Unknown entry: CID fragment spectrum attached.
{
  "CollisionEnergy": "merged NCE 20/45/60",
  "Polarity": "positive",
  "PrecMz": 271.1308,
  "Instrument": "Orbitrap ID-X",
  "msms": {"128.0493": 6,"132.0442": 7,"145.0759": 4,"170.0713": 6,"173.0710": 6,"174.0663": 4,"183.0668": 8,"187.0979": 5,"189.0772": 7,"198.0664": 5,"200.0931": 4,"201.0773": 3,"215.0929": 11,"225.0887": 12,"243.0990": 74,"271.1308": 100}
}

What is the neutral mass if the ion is [M+H]+? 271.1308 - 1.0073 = 270.1235 Da.
Candidate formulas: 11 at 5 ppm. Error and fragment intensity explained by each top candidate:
C10H23FN2OS2 -0.2 ppm, 77%
C10H15FN6O2 -2.0 ppm, 70%
C13H14N6O +2.3 ppm, 100%
C9H19FN2O6 +3.0 ppm, 70%
C13H22N2S2 +4.0 ppm, 59%
m/z 170.0713 is explained by C13H14N6O as C10H8N3+; no subformula of C10H23FN2OS2 matches it.
Formula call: C13H14N6O | +2.3 ppm | RDBE 10
Subformula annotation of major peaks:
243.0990 C11H11N6O+, loss of ethylene (C2H4)
225.0887 C11H9N6+, loss of C2H6O
189.0772 C9H9N4O+, loss of C4H6N2
183.0668 C10H7N4+, loss of C3H8N2O
170.0713 C10H8N3+, loss of C3H7N3O
The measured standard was voxtalisib (C13H14N6O), SMILES CCn1c(=O)c(-c2ccn[nH]2)cc2c(C)nc(N)nc21.
Compound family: Organoheterocyclic compounds > Pyridines and derivatives > Pyrazolylpyridines
